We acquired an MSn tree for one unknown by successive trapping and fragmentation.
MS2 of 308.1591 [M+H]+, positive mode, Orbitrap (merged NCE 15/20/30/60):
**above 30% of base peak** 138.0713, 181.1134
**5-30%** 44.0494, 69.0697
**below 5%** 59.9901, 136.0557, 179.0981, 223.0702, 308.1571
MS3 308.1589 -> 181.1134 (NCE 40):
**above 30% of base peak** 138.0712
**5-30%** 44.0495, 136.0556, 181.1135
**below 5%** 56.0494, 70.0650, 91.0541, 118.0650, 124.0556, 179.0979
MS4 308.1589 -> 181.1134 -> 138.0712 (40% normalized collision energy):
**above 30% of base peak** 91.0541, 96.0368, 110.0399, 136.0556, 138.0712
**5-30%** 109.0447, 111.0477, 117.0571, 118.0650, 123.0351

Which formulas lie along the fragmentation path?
C16H23FN3S+ -(C6H9NS)-> C10H14FN2+ -(C2H5N)-> C8H9FN+
Q: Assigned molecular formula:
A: C16H22FN3S
Q: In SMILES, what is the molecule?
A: Fc1ccc(N2CCN(C(=S)NC3CCCC3)CC2)cc1
